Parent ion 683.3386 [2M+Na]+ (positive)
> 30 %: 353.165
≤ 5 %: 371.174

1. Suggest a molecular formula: C19H23FN2O2
2. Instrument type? Bruker timsTOF Pro 2
3. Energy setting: 20/40/60 eV combined
4. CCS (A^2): 269.3
